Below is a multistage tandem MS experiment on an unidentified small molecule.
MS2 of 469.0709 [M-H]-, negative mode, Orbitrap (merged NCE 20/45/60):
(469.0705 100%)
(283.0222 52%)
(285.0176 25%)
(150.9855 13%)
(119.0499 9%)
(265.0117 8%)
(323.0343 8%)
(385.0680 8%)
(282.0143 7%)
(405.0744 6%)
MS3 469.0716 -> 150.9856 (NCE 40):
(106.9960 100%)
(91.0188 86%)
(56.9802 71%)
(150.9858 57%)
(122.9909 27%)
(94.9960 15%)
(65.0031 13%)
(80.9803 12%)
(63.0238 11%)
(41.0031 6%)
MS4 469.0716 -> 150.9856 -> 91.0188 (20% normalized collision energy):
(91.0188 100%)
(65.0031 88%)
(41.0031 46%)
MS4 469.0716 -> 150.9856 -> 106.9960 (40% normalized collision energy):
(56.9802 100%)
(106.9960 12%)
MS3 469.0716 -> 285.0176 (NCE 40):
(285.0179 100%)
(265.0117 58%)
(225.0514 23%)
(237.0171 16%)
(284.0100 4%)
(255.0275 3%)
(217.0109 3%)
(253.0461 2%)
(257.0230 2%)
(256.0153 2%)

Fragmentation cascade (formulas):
C25H16F3O4S- -(C6H10F2O4)-> C19H6FS-
MolecularFormula: C25H17F3O4S. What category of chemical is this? Phenylpropanoids and polyketides > Cinnamic acids and derivatives > Cinnamic acids. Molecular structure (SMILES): CC(F)(F)c1cc(F)ccc1-c1sc2cc(O)ccc2c1Oc1ccc(C=CC(=O)O)cc1.
